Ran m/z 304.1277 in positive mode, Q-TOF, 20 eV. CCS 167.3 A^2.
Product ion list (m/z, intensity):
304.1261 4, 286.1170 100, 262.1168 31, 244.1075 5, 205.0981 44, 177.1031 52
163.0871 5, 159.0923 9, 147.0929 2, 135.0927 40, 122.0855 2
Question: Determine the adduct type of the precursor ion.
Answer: [M+H]+
Question: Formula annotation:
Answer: C13H16F3N3O2
Question: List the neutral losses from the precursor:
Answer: H2O (water) to 286.1170; C2H2O (ketene) to 262.1168
Question: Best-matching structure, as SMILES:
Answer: C(F)(F)(F)CNC(=O)CNc1cc(C)ccc1NC(C)=O
